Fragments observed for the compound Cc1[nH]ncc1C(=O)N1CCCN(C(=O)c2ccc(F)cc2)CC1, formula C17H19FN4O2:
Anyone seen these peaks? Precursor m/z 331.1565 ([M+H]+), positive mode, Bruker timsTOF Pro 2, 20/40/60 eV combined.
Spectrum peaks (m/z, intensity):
109.040 | 100% C5H5N2O+; 223.125 | 35% C12H16FN2O+; 123.025 | 32% C7H4FO+; 331.157 | 14% C17H20FN4O2+; 95.030 | 8% C6H4F+; 180.083 | 6% C10H11FNO+; 249.104 | 4% C13H14FN2O2+; 241.115 | 2%
Ion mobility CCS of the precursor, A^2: 172.9
